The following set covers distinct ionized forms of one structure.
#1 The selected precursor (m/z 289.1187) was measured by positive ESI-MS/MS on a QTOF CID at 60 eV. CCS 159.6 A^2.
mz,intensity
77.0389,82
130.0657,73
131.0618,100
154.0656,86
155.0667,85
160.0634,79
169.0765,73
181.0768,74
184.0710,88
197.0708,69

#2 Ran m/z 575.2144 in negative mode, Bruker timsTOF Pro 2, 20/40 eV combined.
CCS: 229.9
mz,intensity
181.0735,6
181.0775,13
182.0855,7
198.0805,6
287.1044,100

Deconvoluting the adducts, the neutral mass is 288.1114 from 289.1187 as [M+H]+, 288.1108 from 575.2144 as [2M-H]-.
FORMULA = C15H16N2O4
FRAGMENTS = from the [M+H]+ precursor, 181.0768 C12H9N2+, 169.0765 C11H9N2+, 160.0634 C9H8N2O+, 131.0618 C8H7N2+, 77.0389 C6H5+
SMILES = c1cccc(OC)c1-n1nccc1C1OCCC1C(=O)O
NAME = rac-(2R,3R)-2-[1-(2-methoxyphenyl)-1H-pyrazol-5-yl]oxolane-3-carboxylic acid
